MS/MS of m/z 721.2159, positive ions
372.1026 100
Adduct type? [2M+Na]+. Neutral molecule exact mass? 349.1126. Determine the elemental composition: C18H17F2NO4. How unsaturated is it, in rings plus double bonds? 10. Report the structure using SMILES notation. COC(=O)C(CNC(=O)c1c(F)cccc1F)Cc1ccc(O)cc1. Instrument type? Bruker timsTOF Pro 2. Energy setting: stepped 20/40/60 eV. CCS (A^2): 257.6.
